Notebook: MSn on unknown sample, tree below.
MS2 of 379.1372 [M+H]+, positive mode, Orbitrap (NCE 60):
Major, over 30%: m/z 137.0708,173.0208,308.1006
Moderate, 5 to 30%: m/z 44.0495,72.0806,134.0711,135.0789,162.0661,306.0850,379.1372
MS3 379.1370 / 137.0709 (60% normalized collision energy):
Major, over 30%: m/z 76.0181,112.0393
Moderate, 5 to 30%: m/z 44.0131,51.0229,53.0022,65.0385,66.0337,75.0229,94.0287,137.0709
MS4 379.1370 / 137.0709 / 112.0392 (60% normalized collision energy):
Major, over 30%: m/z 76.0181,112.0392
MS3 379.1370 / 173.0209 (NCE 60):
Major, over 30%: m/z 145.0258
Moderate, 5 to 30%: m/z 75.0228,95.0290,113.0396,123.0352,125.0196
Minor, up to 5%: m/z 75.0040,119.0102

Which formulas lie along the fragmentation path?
C18H18F3N4O2+, minus C10H14N4O gives C8H4F3O+
Formula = C18H17F3N4O2
Smiles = CCN1CCN(c2ccc(NC(=O)c3ccc(C(F)(F)F)cc3)cn2)C1=O
